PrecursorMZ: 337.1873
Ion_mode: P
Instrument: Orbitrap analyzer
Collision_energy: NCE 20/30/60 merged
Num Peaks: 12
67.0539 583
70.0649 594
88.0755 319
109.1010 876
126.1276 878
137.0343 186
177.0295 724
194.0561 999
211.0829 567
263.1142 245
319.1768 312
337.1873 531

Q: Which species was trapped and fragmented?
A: [M+H]+
Q: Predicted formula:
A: C16H24N4O4
Q: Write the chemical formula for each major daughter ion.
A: 194.0561 C8H8N3O3+; 126.1276 C8H16N+; 109.1010 C8H13+
Q: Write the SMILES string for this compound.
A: COc1ncc(NC(=O)NC2CC(C)(C)OC2(C)C)cc1C(N)=O
